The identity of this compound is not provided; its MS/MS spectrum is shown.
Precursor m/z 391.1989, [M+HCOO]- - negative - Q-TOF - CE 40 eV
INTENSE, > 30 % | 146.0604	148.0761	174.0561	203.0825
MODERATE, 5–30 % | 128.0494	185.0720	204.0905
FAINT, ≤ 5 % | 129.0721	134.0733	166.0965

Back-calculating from [M+HCOO]-, 391.1989 - 44.9982 yields a neutral mass of 346.2007 Da.
Of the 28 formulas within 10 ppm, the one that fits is C18H26N4O3 (+0.6 ppm, RDBE 8).
Working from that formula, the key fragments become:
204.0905 C11H12N2O2-, loss of C8H15N2O3
203.0825 C11H11N2O2-, loss of C8H16N2O3
185.0720 C11H9N2O-, loss of C8H18N2O4
174.0561 C10H8NO2-, loss of C9H19N3O3
148.0761 C9H10NO-, loss of C10H17N3O4
146.0604 C9H8NO-, loss of C10H19N3O4
128.0494 C9H6N-, loss of C10H21N3O5
With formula C18H26N4O3, the structure that explains the spectrum is CNC(=O)c1cccc(CCNC(=O)N2CCN3CCOCC3C2)c1.
